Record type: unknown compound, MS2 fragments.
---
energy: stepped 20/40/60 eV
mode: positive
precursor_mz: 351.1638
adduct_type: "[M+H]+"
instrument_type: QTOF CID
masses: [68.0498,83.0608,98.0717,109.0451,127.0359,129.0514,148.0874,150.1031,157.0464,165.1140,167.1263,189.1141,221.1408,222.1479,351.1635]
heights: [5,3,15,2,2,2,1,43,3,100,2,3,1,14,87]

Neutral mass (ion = [M+H]+): 351.1638 - 1.0073 = 350.1565 Da.
Entry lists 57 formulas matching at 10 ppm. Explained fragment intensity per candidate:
C14H21F3N4O3 -0.1 ppm, 99%
C12H18N10O3 +0.5 ppm, 99%
C10H20F2N10S +1.2 ppm, 100%
C17H20F2N4O2 +3.1 ppm, 99%
C14H24F2N4O2S -6.5 ppm, 100%
The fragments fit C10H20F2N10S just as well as C17H20F2N4O2, but the true formula is C17H20F2N4O2 (+3.1 ppm, RDBE 9).
Peak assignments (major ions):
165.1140 C8H13N4+, loss of C9H8F2O2
150.1031 C8H12N3+, loss of C9H9F2NO2
98.0717 C4H8N3+, loss of C13H13F2NO2
68.0498 C4H6N+, loss of C13H15F2N3O2
Assigned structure CCc1nc2n(n1)CCCC2NC(=O)C(C)Oc1ccc(F)c(F)c1; molecular formula C17H20F2N4O2.
